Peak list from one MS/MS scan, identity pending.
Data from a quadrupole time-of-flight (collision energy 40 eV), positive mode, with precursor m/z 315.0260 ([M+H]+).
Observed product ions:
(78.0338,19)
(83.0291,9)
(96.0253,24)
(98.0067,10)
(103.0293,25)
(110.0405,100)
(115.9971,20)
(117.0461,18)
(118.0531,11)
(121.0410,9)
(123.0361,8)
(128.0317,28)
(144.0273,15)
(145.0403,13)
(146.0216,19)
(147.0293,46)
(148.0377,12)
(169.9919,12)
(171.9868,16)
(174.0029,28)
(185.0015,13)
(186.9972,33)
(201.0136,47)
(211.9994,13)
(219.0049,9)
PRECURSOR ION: C9H10F3N2O5S+
FORMULA: C9H9F3N2O5S
NAME: (2S)-2-hydroxy-3-[2-(trifluoromethyl)pyridine-3-sulfonamido]propanoic acid
SMILES: O=C(O)C(O)CNS(=O)(=O)c1cccnc1C(F)(F)F
